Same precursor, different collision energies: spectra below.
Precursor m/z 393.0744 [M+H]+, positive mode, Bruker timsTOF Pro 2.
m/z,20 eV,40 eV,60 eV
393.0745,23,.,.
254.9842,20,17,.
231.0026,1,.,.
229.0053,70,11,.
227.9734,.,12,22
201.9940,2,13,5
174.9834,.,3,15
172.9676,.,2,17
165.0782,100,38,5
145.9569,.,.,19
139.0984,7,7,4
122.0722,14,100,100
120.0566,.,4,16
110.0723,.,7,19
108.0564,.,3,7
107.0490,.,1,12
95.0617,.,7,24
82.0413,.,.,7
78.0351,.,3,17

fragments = 254.9842 C9H5Cl2N4O+; 229.0053 C8H7Cl2N4+; 145.9569 C5H2Cl2N+; 110.0723 C5H8N3+; 95.0617 C5H7N2+; 78.0351 C5H4N+
formula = C15H14Cl2N8O
smiles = O=C(Nc1cnn(-c2ncc(Cl)cc2Cl)c1)N1CCC(c2nnc[nH]2)C1
